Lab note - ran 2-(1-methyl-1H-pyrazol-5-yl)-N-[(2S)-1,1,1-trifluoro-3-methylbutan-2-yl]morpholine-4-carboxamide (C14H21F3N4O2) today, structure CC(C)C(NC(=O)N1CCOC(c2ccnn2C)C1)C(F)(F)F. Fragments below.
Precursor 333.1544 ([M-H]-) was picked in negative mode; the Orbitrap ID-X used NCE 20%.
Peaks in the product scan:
66.0344	20
81.0454	2
84.0450	54
123.0559	11
136.0875	10
166.0980	100
333.1541	19
